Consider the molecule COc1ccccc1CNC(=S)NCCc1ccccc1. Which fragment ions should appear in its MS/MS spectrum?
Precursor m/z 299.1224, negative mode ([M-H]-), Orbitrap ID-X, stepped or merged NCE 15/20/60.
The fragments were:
299.1229|374 C17H19N2OS-;
267.0970|23 C16H15N2S-;
195.0594|1000 C9H11N2OS-;
163.0331|92 C8H7N2S-;
161.0716|471;
57.9753|42 CNS-
